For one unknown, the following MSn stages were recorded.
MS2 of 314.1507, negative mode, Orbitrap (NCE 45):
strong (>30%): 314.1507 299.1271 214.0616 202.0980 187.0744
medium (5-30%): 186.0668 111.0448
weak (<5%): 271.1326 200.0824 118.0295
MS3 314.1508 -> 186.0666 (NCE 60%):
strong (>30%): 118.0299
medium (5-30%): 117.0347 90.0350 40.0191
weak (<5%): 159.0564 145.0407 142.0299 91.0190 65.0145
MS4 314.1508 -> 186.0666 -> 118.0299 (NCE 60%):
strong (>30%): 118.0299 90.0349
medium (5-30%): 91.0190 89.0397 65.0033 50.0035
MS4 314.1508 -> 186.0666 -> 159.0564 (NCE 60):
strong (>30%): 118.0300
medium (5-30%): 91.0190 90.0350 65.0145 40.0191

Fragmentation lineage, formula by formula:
C17H20N3O3- -(C7H12O2)-> C10H8N3O- -(CHN)-> C9H7N2O-
Adduct: [M-H]-
Formula: C17H21N3O3
Smiles: COc1cccc(-c2cc(NC(=O)C3CCOCC3)n(C)n2)c1
